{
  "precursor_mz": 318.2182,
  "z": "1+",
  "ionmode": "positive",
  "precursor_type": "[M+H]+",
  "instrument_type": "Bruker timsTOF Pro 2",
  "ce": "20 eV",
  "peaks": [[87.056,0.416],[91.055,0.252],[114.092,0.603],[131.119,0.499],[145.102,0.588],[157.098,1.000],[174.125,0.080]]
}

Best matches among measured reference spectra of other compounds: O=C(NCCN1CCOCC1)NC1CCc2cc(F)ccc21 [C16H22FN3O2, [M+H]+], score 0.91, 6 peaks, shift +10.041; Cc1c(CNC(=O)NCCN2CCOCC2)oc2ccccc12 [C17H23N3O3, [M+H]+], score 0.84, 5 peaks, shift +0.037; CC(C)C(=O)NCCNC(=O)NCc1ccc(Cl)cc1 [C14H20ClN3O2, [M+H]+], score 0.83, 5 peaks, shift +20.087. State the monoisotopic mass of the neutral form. 317.2103. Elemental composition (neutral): C18H27N3O2. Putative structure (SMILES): CC(C)C(=O)NCCNC(=O)NC(c1ccccc1)C1CCC1.
